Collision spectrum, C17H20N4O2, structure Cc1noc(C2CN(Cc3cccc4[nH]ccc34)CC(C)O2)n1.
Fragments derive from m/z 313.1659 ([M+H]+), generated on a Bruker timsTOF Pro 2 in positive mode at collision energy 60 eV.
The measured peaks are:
130.066 100
103.055 14
77.039 8
128.050 3
Collision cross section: 178.6
